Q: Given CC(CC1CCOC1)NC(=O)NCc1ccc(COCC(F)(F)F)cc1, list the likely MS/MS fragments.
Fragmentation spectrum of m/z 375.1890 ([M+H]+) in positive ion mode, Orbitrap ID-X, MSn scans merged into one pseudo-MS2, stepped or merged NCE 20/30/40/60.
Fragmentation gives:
over 30%: 91.0541 [C7H7+]	103.0542 [C8H7+]	119.0491 [C8H7O+]	130.1225 [C7H16NO+]	65.0385 [C5H5+]	203.0679 [C10H10F3O+]	51.0230 [C4H3+]	95.0491 [C6H7O+]	77.0385 [C6H5+]. 5 to 30%: 95.0854 [C7H11+]	109.0647 [C7H9O+]	128.1068 [C7H14NO+]	55.0542 [C4H7+]	104.0621 [C8H8+]	119.0602 [C7H7N2+]	67.0542 [C5H7+].
